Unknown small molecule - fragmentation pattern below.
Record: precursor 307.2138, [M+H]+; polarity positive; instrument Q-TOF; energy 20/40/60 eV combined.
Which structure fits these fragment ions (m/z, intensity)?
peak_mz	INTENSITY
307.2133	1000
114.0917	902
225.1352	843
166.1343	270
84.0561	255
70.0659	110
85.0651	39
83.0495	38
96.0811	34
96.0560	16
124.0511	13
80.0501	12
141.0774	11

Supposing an [M+H]+ ion, M works out to 307.2138 - 1.0073 = 306.2065 Da.
A 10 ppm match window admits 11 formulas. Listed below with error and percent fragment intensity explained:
C9H26N10S +0.9 ppm, 100%
C14H31N2O3P -2.3 ppm, 100%
C16H26N4O2 +3.1 ppm, 100%
Coverage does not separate C16H26N4O2 from C9H26N10S; the formula is C16H26N4O2 (+3.1 ppm, RDBE 6).
Interpretation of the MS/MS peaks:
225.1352 C10H17N4O2+, loss of C6H10
166.1343 C9H16N3+, loss of C7H11NO2
114.0917 C6H12NO+, loss of C10H15N3O
85.0651 C5H9O+, loss of C11H18N4O
84.0561 C3H6N3+, loss of C13H21NO2
83.0495 C5H7O+, loss of C11H20N4O
70.0659 C4H8N+, loss of C12H19N3O2
The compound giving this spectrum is N-(1-cyclohexyl-1H-pyrazol-5-yl)-2-{[(oxolan-2-yl)methyl]amino}acetamide, C16H26N4O2, SMILES O=C(CNCC1CCCO1)Nc1ccnn1C1CCCCC1.
